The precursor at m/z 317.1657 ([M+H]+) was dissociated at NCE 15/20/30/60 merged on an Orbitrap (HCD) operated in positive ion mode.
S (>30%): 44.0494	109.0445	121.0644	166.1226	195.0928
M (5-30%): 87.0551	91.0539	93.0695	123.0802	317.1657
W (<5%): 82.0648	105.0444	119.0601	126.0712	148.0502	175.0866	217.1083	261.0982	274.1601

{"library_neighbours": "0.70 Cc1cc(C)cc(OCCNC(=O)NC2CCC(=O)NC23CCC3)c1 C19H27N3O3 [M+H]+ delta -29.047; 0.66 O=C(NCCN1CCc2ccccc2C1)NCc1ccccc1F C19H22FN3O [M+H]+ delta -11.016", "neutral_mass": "316.1587", "candidate_formulas": "C18H21FN2O2 (-0.9 ppm), C20H25ClO (-3.1 ppm), C13H21F5N2O (+3.2 ppm), C12H27Cl2FN4 (-4.0 ppm); 18 CHNOPSFCl formulas within 5 ppm", "formula": "C18H21FN2O2", "fragments": "195.0928 C10H12FN2O+, 166.1226 C10H16NO+, 123.0802 C8H11O+, 121.0644 C8H9O+, 109.0445 C7H6F+, 91.0539 C7H7+, 87.0551 C3H7N2O+, 44.0494 C2H6N+", "groups": "urea; benzene ring; aryl fluoride", "smiles": "Cc1cc(C)cc(OCCNC(=O)NCc2ccc(F)cc2)c1"}
